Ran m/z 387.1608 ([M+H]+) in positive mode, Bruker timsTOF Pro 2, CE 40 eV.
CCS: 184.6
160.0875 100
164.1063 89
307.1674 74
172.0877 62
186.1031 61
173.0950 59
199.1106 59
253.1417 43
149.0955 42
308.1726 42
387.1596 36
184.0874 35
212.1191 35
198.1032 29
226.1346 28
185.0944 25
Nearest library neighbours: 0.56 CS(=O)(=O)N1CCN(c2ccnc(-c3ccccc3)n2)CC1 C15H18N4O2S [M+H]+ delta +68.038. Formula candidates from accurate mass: C18H22N6O2S (+2.7 ppm), C12H22ClF3N8O (-5.7 ppm), C15H18N10O3 (-7.3 ppm), C16H21F3N6S (+9.0 ppm); 110 CHNOPSFCl formulas within 10 ppm. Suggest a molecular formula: C18H22N6O2S. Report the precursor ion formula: C18H23N6O2S+. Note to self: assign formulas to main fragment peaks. 308.1726 C17H20N6+, 307.1674 C17H19N6+, 186.1031 C11H12N3+, 172.0877 C10H10N3+, 160.0875 C9H10N3+. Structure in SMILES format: Cc1ccc2ncnc(N3CCCC(c4n[nH]cc4NS(C)(=O)=O)C3)c2c1.
